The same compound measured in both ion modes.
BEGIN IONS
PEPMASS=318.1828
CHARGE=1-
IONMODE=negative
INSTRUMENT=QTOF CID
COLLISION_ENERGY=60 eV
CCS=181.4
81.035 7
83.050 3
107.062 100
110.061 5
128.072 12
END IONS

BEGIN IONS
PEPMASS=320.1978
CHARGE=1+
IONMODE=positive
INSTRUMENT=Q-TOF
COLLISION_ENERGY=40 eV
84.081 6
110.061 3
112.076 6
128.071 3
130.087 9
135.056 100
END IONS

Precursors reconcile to 319.1901 from 318.1828 as [M-H]-, 319.1905 from 320.1978 as [M+H]+.
Q: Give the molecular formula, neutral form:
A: C17H25N3O3
Q: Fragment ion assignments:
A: from the [M-H]- precursor, 128.072 C6H10NO2-; 110.061 C6H8NO-; 107.062 C6H7N2-; 81.035 C5H5O-
Q: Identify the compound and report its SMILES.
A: Cc1cnccc1NC(=O)N1CCCC(C(=O)OC(C)(C)C)C1
